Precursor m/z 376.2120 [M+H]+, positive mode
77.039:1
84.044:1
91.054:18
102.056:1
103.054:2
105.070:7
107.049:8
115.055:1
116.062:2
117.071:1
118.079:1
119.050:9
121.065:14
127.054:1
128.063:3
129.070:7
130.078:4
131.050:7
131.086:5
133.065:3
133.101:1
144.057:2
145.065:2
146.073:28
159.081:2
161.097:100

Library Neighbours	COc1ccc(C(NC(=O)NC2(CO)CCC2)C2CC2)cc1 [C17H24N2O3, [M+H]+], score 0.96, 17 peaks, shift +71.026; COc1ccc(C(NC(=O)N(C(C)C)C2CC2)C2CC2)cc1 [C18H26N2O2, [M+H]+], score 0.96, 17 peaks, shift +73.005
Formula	C21H29NO5
Smiles	COc1ccc2c(c1)CCCC2CC(=O)N(CCC(=O)O)C1CCOCC1
Instrument	Bruker timsTOF Pro 2
Collision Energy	60 eV
Ccs	181.9
